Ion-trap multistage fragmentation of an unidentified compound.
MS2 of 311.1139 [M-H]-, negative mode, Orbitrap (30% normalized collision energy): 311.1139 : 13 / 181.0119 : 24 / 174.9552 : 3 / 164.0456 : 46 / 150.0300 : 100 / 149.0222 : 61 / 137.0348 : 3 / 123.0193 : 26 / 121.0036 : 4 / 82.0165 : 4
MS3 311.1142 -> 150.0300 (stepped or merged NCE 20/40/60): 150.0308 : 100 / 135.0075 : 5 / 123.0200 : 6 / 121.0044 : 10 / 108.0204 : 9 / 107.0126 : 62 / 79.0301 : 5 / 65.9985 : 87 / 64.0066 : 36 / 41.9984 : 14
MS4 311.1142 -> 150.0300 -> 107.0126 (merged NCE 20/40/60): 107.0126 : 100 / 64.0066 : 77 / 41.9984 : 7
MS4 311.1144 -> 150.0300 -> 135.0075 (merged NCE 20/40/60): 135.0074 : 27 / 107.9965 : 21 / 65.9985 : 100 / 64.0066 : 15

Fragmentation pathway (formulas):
C16H15N4O3- -(C10H11NO)-> C6H4N3O2- -(C2H3O)-> C4HN3O-
C16H15N4O3- -(C10H11NO)-> C6H4N3O2- -(CH3)-> C5HN3O2-
formula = C16H16N4O3
name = N-(2,6-DIMETHYLPHENYL)-2-{3-METHYL-4-OXO-4H,5H-[1,2]OXAZOLO[5,4-D]PYRIMIDIN-5-YL}ACETAMIDE
smiles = Cc1cccc(C)c1NC(=O)Cn1cnc2onc(C)c2c1=O
